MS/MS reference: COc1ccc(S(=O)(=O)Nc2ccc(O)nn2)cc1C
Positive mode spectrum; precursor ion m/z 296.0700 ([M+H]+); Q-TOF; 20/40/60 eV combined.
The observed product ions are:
MZ | 296.0706 | 185.0276 | 137.0604 | 121.0654 | 106.0415 | 105.0339 | 91.0544 | 77.0387
int | 85 | 81 | 24 | 40 | 14 | 11 | 100 | 30
assignment | C12H14N3O4S+ | C8H9O3S+ | - | C8H9O+ | - | C7H5O+ | C7H7+ | C6H5+
